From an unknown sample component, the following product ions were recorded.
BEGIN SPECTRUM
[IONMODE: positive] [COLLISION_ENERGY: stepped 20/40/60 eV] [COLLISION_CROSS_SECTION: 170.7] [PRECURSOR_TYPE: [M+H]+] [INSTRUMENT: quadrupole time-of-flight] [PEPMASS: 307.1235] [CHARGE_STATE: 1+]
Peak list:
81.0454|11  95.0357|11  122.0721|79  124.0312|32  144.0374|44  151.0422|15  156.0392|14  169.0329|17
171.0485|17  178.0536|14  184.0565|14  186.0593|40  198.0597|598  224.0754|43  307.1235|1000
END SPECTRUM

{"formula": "C12H12F2N8", "smiles": "Cc1nc(C2CN(c3cc(C(F)F)nc4ncnn34)C2)n[nH]1"}
